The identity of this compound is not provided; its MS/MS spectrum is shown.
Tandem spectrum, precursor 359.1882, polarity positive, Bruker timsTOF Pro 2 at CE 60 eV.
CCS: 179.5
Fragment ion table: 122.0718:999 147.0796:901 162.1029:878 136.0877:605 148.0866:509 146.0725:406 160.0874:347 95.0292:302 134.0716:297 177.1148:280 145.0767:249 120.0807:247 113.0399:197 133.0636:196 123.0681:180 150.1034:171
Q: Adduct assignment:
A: [M+H]+
Q: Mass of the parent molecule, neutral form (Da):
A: 358.1805
Q: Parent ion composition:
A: C19H24FN4O2+
Q: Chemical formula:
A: C19H23FN4O2
Q: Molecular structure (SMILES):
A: Fc1ccc(OC(C)(C)C(=O)N2CCCC(c3ccnc(N)n3)C2)cc1
